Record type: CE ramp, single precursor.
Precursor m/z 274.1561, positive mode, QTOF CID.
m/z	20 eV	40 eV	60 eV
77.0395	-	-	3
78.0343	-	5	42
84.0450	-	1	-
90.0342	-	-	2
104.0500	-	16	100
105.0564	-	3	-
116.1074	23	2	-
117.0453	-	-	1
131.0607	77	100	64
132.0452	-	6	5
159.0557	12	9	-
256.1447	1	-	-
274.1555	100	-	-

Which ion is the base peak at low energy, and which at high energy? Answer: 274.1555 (C15H20N3O2+) and 104.0500 (C7H6N+), respectively.
{"adduct": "[M+H]+", "formula": "C15H19N3O2", "smiles": "CC1CN(C(=O)Cc2cnn3ccccc23)CCCO1"}
